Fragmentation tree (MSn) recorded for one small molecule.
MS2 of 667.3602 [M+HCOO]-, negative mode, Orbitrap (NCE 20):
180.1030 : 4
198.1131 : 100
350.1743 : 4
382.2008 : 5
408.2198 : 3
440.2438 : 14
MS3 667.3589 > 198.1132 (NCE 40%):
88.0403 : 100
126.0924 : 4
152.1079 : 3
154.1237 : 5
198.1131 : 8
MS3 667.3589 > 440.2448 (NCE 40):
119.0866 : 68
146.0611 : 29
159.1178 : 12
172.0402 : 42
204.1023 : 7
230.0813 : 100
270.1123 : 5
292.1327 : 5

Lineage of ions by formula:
C37H51N2O9- -(C27H35NO6)-> C10H16NO3-
C37H51N2O9- -(C11H17NO4)-> C26H34NO5-
Question: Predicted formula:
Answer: C36H50N2O7
Question: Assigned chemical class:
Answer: Macrolactams
Question: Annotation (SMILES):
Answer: COC1C=CC=CC=CCC(OC(=O)C(C)NC(=O)C2CCCCC2)C(C)C(O)C(C)=CCCc2cc(O)cc(c2)NC(=O)C1
Question: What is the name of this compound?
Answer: Trienomycin A
